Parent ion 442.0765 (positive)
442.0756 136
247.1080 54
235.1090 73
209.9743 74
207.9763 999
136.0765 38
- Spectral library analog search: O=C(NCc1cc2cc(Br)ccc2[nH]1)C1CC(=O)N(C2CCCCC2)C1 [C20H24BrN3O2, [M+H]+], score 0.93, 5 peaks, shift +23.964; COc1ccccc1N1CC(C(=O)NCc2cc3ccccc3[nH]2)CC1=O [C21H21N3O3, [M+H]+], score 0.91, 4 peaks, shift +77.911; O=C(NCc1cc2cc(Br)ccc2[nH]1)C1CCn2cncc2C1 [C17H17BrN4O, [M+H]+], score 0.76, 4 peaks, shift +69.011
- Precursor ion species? [M+H]+
- Give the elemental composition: C21H20BrN3O3
- Fragment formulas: 247.1080 C13H15N2O3+, 235.1090 C12H15N2O3+, 207.9763 C9H7BrN+
- What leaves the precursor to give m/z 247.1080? C8H6BrN
- Proposed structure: COc1ccc(N2CC(C(=O)NCc3cc4cc(Br)ccc4[nH]3)CC2=O)cc1
- Instrument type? Bruker timsTOF Pro 2
- CE: 20 eV
- CCS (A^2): 189.6
